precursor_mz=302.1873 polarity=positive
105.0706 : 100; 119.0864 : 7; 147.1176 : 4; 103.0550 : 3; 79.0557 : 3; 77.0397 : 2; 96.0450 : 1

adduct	[M+H]+
candidate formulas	C14H24FN3O3 (-0.5 ppm), C17H23N3O2 (+3.3 ppm), C14H27ClF3N (+5.4 ppm), C12H24ClN7 (+6.1 ppm), C14H27N3O2S (-7.9 ppm); 16 CHNOPSFCl formulas within 10 ppm
formula	C17H23N3O2
smiles	Cc1cc(CNC(=O)NC(c2ccccc2C)C(C)C)on1
name	3-[(3-methyl-1,2-oxazol-5-yl)methyl]-1-[2-methyl-1-(2-methylphenyl)propyl]urea
instrument	Bruker timsTOF Pro 2
collision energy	40 eV
